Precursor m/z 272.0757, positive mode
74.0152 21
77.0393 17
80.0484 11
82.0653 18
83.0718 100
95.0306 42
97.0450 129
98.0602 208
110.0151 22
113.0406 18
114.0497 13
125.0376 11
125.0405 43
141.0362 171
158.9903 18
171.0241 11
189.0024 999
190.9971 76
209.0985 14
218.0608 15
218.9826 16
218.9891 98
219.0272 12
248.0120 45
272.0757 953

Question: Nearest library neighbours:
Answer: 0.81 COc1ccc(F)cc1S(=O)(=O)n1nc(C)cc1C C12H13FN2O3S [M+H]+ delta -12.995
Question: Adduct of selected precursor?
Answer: [M+H-H2O]+
Question: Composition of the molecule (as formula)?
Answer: C12H16FNO4S
Question: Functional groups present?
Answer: methoxy; sulfonamide; benzene ring; aryl fluoride
Question: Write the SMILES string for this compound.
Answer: COc1ccc(F)cc1S(=O)(=O)NCC1CCCO1
Question: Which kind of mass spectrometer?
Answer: Bruker timsTOF Pro 2
Question: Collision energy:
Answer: 20 eV
Question: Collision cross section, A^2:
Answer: 150.8
